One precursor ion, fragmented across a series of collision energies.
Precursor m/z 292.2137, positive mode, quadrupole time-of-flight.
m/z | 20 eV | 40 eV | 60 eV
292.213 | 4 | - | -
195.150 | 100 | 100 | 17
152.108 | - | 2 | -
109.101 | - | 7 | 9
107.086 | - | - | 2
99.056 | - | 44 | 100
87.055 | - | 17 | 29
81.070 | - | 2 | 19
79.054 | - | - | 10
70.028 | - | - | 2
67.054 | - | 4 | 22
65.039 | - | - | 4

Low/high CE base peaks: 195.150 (C11H19N2O+) / 99.056 (C4H7N2O+).
- What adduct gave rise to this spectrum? [M+H]+
- Fragment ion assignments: 195.150 C11H19N2O+; 99.056 C4H7N2O+; 87.055 C3H7N2O+; 81.070 C6H9+; 79.054 C6H7+; 67.054 C5H7+
- What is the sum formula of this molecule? C15H25N5O
- Structure, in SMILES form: C(=O)(NCCn1cnnc1CC)N1CCC2CCCCC21
